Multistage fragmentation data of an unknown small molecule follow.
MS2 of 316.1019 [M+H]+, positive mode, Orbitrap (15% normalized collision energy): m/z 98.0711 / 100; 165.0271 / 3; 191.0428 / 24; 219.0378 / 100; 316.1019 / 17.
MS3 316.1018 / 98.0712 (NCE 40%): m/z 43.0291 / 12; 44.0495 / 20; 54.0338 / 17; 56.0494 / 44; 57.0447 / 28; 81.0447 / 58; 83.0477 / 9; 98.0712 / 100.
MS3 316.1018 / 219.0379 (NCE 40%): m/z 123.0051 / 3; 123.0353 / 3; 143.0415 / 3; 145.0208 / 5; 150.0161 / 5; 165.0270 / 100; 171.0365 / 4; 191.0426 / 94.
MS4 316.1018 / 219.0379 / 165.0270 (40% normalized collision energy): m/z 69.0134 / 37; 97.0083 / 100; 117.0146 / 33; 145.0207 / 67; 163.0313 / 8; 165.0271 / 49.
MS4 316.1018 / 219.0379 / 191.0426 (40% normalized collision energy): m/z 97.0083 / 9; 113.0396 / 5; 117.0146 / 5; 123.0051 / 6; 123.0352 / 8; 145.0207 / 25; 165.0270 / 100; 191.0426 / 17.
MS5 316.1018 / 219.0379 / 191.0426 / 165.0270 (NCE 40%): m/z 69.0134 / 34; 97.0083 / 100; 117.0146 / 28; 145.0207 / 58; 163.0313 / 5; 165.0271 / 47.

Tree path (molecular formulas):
C12H13F3N5O2+, minus C8H5F3N2O2 gives C4H8N3+
C12H13F3N5O2+, minus C4H7N3 gives C8H6F3N2O2+, minus C3H2O gives C5H4F3N2O+
C12H13F3N5O2+, minus C4H7N3 gives C8H6F3N2O2+, minus CO gives C7H6F3N2O+, minus C2H2 gives C5H4F3N2O+
{"formula": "C12H12F3N5O2", "smiles": "Cc1cc(NC(=O)C(C)n2nc(C(F)(F)F)ccc2=O)n[nH]1"}
